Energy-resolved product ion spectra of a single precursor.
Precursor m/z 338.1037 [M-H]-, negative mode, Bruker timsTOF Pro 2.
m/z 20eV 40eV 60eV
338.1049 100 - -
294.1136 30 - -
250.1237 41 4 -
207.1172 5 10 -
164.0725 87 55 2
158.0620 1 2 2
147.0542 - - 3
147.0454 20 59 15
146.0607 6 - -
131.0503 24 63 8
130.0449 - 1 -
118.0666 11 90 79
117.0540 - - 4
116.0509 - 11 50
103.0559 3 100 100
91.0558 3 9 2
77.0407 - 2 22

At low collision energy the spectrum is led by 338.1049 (C19H16NO5-); at high energy, 103.0559 (C8H7-) takes over.
fragments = 294.1136 C18H16NO3-, 250.1237 C17H16NO-, 164.0725 C9H10NO2-, 147.0454 C9H7O2-, 131.0503 C9H7O-, 118.0666 C8H8N-, 116.0509 C8H6N-, 103.0559 C8H7-
formula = C19H17NO5
smiles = O=C(CC1OC(=O)c2ccccc21)NC(Cc1ccccc1)C(=O)O
name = 2-[2-(3-oxo-1,3-dihydro-2-benzofuran-1-yl)acetamido]-3-phenylpropanoic acid
